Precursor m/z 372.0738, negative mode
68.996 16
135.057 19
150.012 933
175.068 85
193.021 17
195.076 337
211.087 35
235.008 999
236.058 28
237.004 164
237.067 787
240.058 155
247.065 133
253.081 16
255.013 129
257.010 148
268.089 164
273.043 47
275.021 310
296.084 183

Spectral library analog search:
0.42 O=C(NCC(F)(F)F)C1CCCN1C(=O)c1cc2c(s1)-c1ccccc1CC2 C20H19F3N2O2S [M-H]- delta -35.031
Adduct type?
[M-H]-
What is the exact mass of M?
373.0805
Molecular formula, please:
C16H15ClF3N3O2
Can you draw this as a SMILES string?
O=C(NCC(F)(F)F)C1CCCN1C(=O)c1[nH]c2ccccc2c1Cl
Proper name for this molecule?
1-(3-chloro-1H-indole-2-carbonyl)-N-(2,2,2-trifluoroethyl)pyrrolidine-2-carboxamide
MS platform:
Bruker timsTOF Pro 2
CE:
40 eV
Collision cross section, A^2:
177.6
